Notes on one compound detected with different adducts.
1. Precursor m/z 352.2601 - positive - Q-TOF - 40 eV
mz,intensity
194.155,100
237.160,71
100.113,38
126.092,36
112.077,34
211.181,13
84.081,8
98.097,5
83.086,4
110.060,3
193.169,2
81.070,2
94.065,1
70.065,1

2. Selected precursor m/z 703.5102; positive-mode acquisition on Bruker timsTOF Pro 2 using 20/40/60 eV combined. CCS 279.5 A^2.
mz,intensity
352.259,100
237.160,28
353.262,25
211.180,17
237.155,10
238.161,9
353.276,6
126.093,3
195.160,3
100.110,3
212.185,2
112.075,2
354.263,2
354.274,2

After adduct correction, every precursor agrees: 351.2528 from 352.2601 as [M+H]+; 351.2515 from 703.5102 as [2M+H]+.
From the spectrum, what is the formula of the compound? C19H33N3O3
What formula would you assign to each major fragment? from the [M+H]+ precursor, 237.160 C13H21N2O2+, 194.155 C12H20NO+, 126.092 C7H12NO+, 112.077 C6H10NO+, 100.113 C6H14N+
Any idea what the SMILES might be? C1CN(C(=O)NC2CCC(O)CC2)CCC1C(=O)N1CCCCCC1
What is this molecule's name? 4-(azepane-1-carbonyl)-N-(4-hydroxycyclohexyl)piperidine-1-carboxamide
